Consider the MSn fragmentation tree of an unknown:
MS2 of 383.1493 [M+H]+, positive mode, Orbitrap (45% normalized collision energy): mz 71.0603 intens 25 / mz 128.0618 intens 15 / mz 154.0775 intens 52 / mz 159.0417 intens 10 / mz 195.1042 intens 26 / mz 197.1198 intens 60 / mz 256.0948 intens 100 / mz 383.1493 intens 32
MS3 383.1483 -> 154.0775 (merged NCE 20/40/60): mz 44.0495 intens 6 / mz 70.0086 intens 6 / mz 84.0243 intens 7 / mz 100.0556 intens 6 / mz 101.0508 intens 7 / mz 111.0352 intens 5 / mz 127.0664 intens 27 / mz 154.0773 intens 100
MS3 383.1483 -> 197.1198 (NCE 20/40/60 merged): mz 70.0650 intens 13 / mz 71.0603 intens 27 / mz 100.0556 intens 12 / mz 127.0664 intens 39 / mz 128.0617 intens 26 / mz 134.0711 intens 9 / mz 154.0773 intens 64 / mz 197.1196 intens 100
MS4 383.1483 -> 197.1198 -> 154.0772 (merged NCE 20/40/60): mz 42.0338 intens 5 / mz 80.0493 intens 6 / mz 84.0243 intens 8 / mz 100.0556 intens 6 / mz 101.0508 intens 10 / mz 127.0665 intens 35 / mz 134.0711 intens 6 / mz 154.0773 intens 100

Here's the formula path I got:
C18H19F4N4O+ -(C11H10F3NO)-> C7H9FN3+
C18H19F4N4O+ -(C9H5F3O)-> C9H14FN4+ -(C2H5N)-> C7H9FN3+
Give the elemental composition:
C18H18F4N4O
Output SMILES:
Cc1ncnc(N2CCN(C(=O)Cc3cccc(C(F)(F)F)c3)CC2)c1F
